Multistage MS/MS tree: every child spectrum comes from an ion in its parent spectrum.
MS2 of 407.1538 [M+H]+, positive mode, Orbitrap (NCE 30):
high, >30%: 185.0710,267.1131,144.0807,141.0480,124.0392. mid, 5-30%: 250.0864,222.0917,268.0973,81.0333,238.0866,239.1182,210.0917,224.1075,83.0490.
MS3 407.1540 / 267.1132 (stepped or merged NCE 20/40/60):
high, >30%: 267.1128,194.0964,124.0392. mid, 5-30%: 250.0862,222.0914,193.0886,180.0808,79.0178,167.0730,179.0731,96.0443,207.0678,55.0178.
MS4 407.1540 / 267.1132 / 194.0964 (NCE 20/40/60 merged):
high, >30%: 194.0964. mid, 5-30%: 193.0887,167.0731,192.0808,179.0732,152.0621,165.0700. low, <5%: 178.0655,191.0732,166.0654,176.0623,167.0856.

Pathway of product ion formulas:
C22H23N4O2S+, minus C6H8N2S gives C16H15N2O2+
- Elemental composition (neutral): C22H22N4O2S
- Structure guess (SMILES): Cc1cc(C)nc(SCc2ccc(C(=O)NCCc3c[nH]c4ccccc34)o2)n1
